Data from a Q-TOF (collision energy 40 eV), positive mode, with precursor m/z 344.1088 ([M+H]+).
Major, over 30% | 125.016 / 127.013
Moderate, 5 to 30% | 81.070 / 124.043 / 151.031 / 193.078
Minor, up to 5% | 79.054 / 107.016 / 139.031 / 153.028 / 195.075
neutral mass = 343.1009
candidate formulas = C15H14FN7S (-0.1 ppm), C16H22ClNO3S (+1.8 ppm), C8H19Cl2N9O2 (-6.9 ppm); 76 CHNOPSFCl formulas within 10 ppm
formula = C16H22ClNO3S
fragments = 193.078 C12H14Cl+; 151.031 C9H8Cl+; 125.016 C7H6Cl+; 124.043 C3H10NO2S+; 81.070 C6H9+
diagnostic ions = 125.016 = chlorobenzyl
smiles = CS(=O)(=O)CCNC(=O)C1(c2cccc(Cl)c2)CCCCC1
name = 1-(3-chlorophenyl)-N-(2-methanesulfonylethyl)cyclohexane-1-carboxamide
